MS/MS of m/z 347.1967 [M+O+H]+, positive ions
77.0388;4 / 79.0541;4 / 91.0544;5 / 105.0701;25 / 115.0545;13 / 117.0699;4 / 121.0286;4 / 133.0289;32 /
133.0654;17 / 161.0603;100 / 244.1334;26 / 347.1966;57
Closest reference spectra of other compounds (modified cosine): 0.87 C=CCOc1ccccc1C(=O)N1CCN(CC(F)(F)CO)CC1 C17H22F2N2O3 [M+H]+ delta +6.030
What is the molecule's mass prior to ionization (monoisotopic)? 330.1943
Which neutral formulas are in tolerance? C19H26N2O3 (+0.5 ppm), C17H28F2N2S (+1.2 ppm), C14H27ClN6O (+3.1 ppm), C17H23FN6 (-7.0 ppm); 25 CHNOPSFCl formulas within 10 ppm
Provide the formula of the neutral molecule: C19H26N2O3
What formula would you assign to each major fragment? 244.1334 C15H18NO2+; 161.0603 C10H9O2+; 133.0654 C9H9O+; 133.0289 C8H5O2+; 121.0286 C7H5O2+; 115.0545 C9H7+; 105.0701 C8H9+; 91.0544 C7H7+
Please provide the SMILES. C=CCOc1ccccc1C(=O)N1CCC(N2CCC(O)C2)CC1
What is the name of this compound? 1-{1-[2-(prop-2-en-1-yloxy)benzoyl]piperidin-4-yl}pyrrolidin-3-ol
Which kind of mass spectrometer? Bruker timsTOF Pro 2
Collision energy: stepped 20/40/60 eV
Collision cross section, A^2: 181.8
